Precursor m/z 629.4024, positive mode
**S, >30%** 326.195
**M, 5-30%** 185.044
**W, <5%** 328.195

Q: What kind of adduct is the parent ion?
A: [2M+Na]+
Q: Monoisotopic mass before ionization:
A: 303.2059
Q: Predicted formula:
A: C16H25N5O
Q: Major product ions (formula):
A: 326.195 C16H25N5NaO+, 185.044 C7H6N4NaO+
Q: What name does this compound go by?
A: 3-[1-(2-cyanoethyl)-1H-pyrazol-3-yl]-1-cyclooctyl-1-methylurea
Q: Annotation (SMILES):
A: C1CCCCCCC1N(C)C(=O)Nc1ccn(CCC#N)n1
Q: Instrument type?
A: Bruker timsTOF Pro 2
Q: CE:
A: 40 eV
Q: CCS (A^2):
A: 245.7
